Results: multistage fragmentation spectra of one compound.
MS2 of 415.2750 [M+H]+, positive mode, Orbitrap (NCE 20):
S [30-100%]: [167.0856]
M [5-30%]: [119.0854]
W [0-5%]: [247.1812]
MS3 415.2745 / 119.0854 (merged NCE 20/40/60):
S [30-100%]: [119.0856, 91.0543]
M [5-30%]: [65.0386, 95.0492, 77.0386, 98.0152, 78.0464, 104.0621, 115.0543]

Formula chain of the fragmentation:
C28H35N2O+, minus C19H24N2O gives C9H11+
formula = C28H34N2O
smiles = C(CCN1CCN(CCOC(c2ccccc2)c2ccccc2)CC1)c1ccccc1
